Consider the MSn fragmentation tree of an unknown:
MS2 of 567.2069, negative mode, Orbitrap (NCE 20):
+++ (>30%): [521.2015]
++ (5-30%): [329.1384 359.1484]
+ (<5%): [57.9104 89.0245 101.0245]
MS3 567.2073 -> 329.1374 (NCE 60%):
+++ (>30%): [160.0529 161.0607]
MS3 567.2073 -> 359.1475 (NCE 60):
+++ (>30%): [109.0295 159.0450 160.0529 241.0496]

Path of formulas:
C27H35O13- -(C8H14O8)-> C19H21O5-
C27H35O13- -(C7H12O7)-> C20H23O6-
Question: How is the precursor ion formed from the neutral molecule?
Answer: [M+HCOO]-
Question: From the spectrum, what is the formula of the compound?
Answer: C26H34O11
Question: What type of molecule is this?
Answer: Lignans, neolignans and related compounds / Lignan glycosides
Question: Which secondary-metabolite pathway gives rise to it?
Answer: Shikimates and Phenylpropanoids; Lignans; Arylnaphthalene and aryltetralin lignans
Question: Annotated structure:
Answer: COc1cc(C2c3cc(O)c(OC)cc3CC(CO)C2COC2OC(CO)C(O)C(O)C2O)ccc1O
Question: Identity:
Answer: Isolariciresinol 9'-O-glucoside
Question: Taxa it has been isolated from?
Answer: Sedum sarmentosum, Eucalyptus globulus, Myrsine seguinii and others
